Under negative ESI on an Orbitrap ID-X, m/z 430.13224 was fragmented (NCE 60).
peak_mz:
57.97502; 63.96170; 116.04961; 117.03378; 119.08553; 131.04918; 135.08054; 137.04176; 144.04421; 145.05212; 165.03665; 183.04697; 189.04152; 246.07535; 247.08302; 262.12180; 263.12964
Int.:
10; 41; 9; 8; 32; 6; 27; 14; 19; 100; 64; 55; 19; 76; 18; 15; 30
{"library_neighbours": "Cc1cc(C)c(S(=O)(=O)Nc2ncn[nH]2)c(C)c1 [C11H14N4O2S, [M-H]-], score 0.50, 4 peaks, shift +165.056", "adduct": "[M-H]-", "neutral_mass": "431.1403", "candidate_formulas": "C22H25NO6S (-1.7 ppm), C14H27ClFN5O5S (-2.4 ppm), C13H24F6N3O4P (-3.1 ppm), C15H30NO9PS (+3.8 ppm), C20H24F3NO4S (+3.9 ppm); 98 CHNOPSFCl formulas within 5 ppm", "formula": "C22H25NO6S", "fragments": "246.07535 C13H12NO4-, 183.04697 C9H11O2S-, 165.03665 C9H9OS-", "rdbe": "11", "smiles": "COCCOC(=O)c1c(C)oc2ccc(NS(=O)(=O)c3c(C)cc(C)cc3C)cc12"}
